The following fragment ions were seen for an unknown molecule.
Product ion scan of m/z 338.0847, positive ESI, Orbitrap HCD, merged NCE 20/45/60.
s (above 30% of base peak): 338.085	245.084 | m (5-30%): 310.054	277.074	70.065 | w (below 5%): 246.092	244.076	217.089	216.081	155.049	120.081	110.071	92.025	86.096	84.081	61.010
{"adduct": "[M+H]+", "formula": "C19H15NO3S", "groups": "benzene ring", "smiles": "CCS(=O)(=O)c1ccc2oc(-c3ccc4ccccc4c3)nc2c1", "name": "Ezutromid"}
